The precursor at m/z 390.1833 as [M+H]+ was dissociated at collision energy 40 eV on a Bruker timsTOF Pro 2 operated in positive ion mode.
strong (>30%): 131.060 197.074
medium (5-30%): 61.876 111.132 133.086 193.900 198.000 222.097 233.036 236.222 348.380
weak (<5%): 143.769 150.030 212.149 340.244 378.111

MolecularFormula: C21H20FN7. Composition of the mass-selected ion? C21H21FN7+. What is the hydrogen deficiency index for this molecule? 15. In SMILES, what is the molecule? Fc1ccc(-c2nnc3n2CC(NCc2ccc(-n4cncn4)cc2)CC3)cc1.
